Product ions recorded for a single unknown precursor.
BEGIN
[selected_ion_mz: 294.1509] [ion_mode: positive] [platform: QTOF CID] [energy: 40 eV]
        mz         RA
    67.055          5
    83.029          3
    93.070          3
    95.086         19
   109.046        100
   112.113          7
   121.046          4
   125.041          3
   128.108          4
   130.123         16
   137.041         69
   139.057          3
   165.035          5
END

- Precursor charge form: [M+H]+
- Which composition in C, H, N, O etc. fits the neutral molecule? C16H20FNO3
- What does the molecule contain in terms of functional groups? amide, alcohol, benzene ring, piperidine, aryl fluoride
- Compound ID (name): [1-(5-fluoro-2,3-dihydro-1-benzofuran-2-carbonyl)-6-methylpiperidin-3-yl]methanol
- Structure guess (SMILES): CC1CCC(CO)CN1C(=O)C1Cc2cc(F)ccc2O1
